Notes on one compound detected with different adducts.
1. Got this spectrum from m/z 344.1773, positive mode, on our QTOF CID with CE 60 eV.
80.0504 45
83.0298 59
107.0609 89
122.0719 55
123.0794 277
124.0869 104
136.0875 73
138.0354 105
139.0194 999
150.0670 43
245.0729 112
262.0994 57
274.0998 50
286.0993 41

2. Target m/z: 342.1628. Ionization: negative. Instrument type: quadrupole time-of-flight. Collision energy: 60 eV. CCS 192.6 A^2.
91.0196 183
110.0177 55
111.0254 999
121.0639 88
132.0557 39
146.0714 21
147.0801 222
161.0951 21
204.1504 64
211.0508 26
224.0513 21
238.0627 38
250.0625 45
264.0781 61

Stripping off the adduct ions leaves 343.1700 from 344.1773 as [M+H]+; 343.1701 from 342.1628 as [M-H]-.
{"formula": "C19H22FN3O2", "fragments": "from the [M+H]+ precursor, 245.0729 C13H10FN2O2+; 139.0194 C7H4FO2+; 138.0354 C7H5FNO+; 136.0875 C7H10N3+; 107.0609 C6H7N2+", "smiles": "n1cc(NC(=O)c2ccc(O)cc2F)cc(C)c1N1CCCCC1C"}
